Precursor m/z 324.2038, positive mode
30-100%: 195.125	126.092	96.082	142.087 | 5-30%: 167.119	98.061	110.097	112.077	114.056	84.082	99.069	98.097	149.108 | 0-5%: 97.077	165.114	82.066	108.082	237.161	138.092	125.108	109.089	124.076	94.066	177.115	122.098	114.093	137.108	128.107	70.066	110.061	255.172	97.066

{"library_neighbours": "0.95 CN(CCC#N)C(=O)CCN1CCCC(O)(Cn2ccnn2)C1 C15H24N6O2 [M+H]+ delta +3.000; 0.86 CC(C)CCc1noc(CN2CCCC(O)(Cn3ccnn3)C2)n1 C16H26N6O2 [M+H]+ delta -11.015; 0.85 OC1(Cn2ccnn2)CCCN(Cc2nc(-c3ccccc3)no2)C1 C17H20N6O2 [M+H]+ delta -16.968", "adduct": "[M+H]+", "formula": "C15H25N5O3", "precursor_ion": "C15H26N5O3+", "diagnostic_ions": "84.082 = tetrahydropyridinium (piperidine type)", "smiles": "O=C(CCN1CCCC(O)(Cn2ccnn2)C1)N1CCOCC1", "instrument": "Bruker timsTOF Pro 2", "collision_energy": "40 eV", "ccs": "171.4"}
